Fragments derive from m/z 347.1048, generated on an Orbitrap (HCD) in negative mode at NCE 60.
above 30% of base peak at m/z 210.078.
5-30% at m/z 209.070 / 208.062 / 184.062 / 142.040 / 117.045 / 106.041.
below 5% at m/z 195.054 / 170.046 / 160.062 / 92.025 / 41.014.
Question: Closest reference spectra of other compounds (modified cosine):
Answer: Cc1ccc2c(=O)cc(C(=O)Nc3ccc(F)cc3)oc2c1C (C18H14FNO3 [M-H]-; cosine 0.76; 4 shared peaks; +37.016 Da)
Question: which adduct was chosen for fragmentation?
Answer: [M-H]-
Question: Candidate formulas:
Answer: C10H25N2O7PS (+0.2 ppm), C12H20F4N2O3S (-2.9 ppm), C18H13FN6O (-4.1 ppm); 51 CHNOPSFCl formulas within 5 ppm
Question: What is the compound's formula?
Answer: C18H13FN6O
Question: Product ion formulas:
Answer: 210.078 C11H8N5-, 209.070 C11H7N5-, 208.062 C11H6N5-, 160.062 C7H6N5-
Question: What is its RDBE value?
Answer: 15
Question: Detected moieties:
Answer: amide; benzene ring; pyridine; pyrimidine; aryl fluoride
Question: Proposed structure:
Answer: c1ncccc1-c1nc2ncc(C(=O)Nc3ccc(F)cc3)c(C)n2n1
Question: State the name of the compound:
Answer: N-(4-fluorophenyl)-7-methyl-2-(3-pyridinyl)[1,2,4]triazolo[1,5-a]pyrimidine-6-carboxamide
